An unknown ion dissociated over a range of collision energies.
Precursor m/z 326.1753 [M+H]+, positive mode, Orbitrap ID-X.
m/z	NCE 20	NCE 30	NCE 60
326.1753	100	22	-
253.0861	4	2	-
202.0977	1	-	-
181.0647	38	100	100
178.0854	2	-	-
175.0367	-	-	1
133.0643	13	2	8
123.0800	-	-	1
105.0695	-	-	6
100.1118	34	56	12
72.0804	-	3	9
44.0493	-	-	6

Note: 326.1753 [C20H24NO3+] is the top peak at low CE, replaced by 181.0647 [C13H9O+] once the energy is high.
Top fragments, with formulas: 181.0647 C13H9O+; 133.0643 C9H9O+; 100.1118 C6H14N+. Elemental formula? C20H23NO3. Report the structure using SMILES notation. c1cccc2c1C(C(=O)OCCN(CC)CC)c1ccccc1O2.
